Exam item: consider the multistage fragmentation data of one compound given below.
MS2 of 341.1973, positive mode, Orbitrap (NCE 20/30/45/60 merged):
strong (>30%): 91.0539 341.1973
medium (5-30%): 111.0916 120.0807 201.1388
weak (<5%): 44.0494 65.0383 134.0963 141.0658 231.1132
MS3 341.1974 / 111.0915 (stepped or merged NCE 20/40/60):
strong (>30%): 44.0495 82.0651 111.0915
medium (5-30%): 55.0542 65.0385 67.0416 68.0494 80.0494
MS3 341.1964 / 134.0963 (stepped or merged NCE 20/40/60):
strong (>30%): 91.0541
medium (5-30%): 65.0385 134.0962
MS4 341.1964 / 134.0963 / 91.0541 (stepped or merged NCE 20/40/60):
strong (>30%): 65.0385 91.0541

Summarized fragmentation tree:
C19H25N4O2+, minus C13H14N2O2 gives C6H11N2+
C19H25N4O2+, minus C10H13N3O2 gives C9H12N+, minus C2H5N gives C7H7+
ADDUCT	[M+H]+
FORMULA	C19H24N4O2
SMILES	Cn1c(N2CC3CN(Cc4ccccc4)CC3C2)cc(=O)n(C)c1=O
